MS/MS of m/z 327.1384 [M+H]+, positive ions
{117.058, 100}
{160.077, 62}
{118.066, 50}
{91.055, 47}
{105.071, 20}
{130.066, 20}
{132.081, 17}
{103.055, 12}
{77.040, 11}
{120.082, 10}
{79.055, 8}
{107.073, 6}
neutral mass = 326.1300
candidate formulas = C14H20FN4O2P (+1.0 ppm), C12H21ClF2N4O2 (-3.0 ppm), C15H22N2O4S (+3.4 ppm), C16H15FN6O (+6.1 ppm); 54 CHNOPSFCl formulas within 10 ppm
formula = C15H22N2O4S
fragments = 160.077 C10H10NO+; 130.066 C9H8N+; 118.066 C8H8N+; 117.058 C8H7N+; 105.071 C8H9+
diagnostic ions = 77.040 = phenyl
smiles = CCOCC(=O)Nc1ccc(C)c(S(=O)(=O)NC2CC2)c1C
instrument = Bruker timsTOF Pro 2
collision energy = 60 eV
ccs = 178.6
